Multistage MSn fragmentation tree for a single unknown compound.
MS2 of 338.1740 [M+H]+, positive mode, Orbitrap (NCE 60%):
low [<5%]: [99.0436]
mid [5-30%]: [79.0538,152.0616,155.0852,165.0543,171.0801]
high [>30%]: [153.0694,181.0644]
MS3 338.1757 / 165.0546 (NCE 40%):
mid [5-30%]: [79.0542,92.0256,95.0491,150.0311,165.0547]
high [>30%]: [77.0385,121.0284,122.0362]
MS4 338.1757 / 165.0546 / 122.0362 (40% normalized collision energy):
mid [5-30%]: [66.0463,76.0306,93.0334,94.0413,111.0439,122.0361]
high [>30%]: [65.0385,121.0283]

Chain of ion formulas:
C21H24NO3+, minus C12H15N gives C9H9O3+, minus C2H3O gives C7H6O2+
FORMULA	C21H23NO3
SMILES	O=C(NC1CCC2OCCOC2C1)c1ccc(-c2ccccc2)cc1
